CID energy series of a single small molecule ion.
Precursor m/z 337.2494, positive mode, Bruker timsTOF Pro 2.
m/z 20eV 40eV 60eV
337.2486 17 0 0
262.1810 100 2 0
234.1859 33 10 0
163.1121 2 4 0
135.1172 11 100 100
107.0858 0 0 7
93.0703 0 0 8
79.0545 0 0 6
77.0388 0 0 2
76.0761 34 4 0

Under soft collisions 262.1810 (C16H24NO2+) leads; under hard collisions 135.1172 (C10H15+) leads.
{"adduct": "[M+H]+", "fragments": "262.1810 C16H24NO2+; 234.1859 C15H24NO+; 135.1172 C10H15+; 76.0761 C3H10NO+", "formula": "C19H32N2O3", "smiles": "O=C(NCCCO)C(NC(=O)C12CC3CC(CC(C3)C1)C2)C(C)C"}
